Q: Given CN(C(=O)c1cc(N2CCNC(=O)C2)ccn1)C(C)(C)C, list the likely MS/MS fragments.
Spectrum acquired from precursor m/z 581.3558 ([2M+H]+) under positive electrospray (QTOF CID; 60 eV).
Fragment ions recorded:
176.082 | 14 = C9H10N3O+
217.110 | 25 = C11H13N4O+
235.120 | 100 = C11H15N4O2+
Collision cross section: 236.2
